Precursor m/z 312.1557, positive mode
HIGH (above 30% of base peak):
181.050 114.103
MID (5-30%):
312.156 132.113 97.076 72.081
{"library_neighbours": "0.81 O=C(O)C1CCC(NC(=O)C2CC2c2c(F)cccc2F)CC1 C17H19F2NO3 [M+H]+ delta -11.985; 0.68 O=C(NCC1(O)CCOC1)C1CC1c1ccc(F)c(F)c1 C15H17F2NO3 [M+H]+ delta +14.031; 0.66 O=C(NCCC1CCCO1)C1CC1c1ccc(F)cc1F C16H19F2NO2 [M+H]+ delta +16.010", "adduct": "[M+H]+", "formula": "C14H21N3O5", "class": "Benzene and substituted derivatives / Benzoic acids and derivatives", "groups": "ester; phenol; methoxy; guanidine; benzene ring", "smiles": "COc1cc(C(=O)OCCCCN=C(N)N)cc(OC)c1O", "name": "Leonurine", "instrument": "Orbitrap ID-X", "collision_energy": "NCE 30%"}
